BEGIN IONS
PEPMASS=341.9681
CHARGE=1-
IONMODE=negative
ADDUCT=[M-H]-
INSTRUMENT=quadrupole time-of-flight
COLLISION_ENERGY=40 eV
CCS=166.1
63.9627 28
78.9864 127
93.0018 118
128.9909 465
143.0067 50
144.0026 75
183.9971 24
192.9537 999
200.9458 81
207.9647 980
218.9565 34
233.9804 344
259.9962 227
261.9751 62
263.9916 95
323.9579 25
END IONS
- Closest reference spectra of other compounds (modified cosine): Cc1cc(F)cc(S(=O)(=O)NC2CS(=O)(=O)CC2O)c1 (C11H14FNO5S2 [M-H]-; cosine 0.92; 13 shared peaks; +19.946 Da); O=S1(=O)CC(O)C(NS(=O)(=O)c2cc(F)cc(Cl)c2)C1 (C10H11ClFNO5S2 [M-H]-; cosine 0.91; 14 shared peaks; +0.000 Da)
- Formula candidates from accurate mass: C10H11ClFNO5S2 (+0.7 ppm), C9H7ClFNO10 (+3.3 ppm), C11H6FN3O5S2 (+6.1 ppm), C8H4F3N3O7S (+9.2 ppm), C11HClF3N5O3 (+9.8 ppm); 93 CHNOPSFCl formulas within 10 ppm
- Which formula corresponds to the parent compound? C10H11ClFNO5S2
- For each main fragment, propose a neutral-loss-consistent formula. 263.9916 C9H8ClFNO3S-; 259.9962 C10H8ClFNO2S-; 233.9804 C8H6ClFNO2S-; 207.9647 C6H4ClFNO2S-; 192.9537 C6H3ClFO2S-; 128.9909 C6H3ClF-; 93.0018 C2H5O2S-; 78.9864 CH3O2S-
- Translate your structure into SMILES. O=S1(=O)CC(O)C(NS(=O)(=O)c2ccc(F)c(Cl)c2)C1
